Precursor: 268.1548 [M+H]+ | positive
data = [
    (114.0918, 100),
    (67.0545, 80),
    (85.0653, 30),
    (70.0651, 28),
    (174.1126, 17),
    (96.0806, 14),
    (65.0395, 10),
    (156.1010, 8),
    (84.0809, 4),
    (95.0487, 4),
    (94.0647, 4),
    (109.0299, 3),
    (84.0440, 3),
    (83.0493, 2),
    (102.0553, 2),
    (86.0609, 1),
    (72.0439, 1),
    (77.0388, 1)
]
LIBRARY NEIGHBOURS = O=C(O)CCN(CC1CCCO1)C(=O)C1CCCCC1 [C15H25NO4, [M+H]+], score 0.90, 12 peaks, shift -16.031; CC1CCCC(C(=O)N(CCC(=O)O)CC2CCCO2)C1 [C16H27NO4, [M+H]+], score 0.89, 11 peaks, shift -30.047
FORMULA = C14H21NO4
SMILES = O=C(O)CCN(CC1CCCO1)C(=O)C1CC=CC1
INSTRUMENT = Bruker timsTOF Pro 2
COLLISION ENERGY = 40 eV
CCS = 159.5
